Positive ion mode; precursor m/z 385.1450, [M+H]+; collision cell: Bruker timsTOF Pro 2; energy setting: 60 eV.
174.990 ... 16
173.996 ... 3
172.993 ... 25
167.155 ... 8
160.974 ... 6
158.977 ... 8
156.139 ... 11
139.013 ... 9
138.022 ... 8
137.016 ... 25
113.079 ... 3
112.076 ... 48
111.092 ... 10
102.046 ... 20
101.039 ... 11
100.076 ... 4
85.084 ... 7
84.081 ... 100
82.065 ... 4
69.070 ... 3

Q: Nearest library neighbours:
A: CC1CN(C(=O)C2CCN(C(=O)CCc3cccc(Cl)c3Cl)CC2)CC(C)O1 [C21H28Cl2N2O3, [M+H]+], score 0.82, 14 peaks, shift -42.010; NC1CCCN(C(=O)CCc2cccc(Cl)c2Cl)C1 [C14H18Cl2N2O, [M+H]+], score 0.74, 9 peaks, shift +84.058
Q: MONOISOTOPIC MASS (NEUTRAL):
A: 384.1371
Q: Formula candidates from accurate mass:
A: C19H26Cl2N2O2 (+1.5 ppm), C13H21ClN10S (+4.5 ppm), C18H22F6S (+8.0 ppm); 126 CHNOPSFCl formulas within 10 ppm
Q: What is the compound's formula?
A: C19H26Cl2N2O2
Q: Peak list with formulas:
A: 137.016 C8H6Cl+; 112.076 C6H10NO+; 84.081 C5H10N+
Q: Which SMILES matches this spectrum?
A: CC(C)CNC(=O)C1CCCN(C(=O)CCc2cccc(Cl)c2Cl)C1
